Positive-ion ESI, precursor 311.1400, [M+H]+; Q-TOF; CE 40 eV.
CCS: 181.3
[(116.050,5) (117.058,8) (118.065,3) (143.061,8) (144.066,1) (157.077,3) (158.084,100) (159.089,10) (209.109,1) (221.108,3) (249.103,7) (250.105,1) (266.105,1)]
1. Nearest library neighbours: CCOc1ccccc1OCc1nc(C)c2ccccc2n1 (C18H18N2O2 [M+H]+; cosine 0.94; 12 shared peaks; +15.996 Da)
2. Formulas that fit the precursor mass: C13H21F3N2OS (+0.2 ppm), C18H18N2O3 (+3.2 ppm), C14H22F3O2P (+5.7 ppm); 39 CHNOPSFCl formulas within 10 ppm
3. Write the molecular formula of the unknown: C18H18N2O3
4. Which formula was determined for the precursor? C18H19N2O3+
5. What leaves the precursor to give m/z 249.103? C2H6O2
6. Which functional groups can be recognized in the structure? alcohol, benzene ring, pyrimidine
7. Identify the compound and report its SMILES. c12ccccc1c(C)nc(COc1ccc(OCCO)cc1)n2
